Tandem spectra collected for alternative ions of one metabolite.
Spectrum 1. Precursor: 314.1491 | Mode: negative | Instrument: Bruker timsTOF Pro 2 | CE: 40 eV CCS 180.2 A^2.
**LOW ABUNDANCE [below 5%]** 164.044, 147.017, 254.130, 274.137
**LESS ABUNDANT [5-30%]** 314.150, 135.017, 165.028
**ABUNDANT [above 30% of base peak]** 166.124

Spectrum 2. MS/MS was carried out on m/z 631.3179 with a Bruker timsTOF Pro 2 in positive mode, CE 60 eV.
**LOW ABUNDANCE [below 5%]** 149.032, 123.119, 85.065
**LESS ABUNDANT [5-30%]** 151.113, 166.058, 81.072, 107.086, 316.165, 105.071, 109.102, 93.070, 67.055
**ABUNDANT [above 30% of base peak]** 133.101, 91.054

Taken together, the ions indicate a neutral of 315.1564 from 314.1491 as [M-H]-; 315.1553 from 631.3179 as [2M+H]+.
Q: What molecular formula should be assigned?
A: C15H20F3N3O
Q: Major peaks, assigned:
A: from the [M-H]- precursor, 166.124 C10H16NO-; 135.017 C4H2F3N2-
Q: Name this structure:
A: 2-cyclohexyl-N-{[4-(trifluoromethyl)-1H-imidazol-2-yl]methyl}cyclopropane-1-carboxamide
Q: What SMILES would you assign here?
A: O=C(NCc1ncc(C(F)(F)F)[nH]1)C1CC1C1CCCCC1
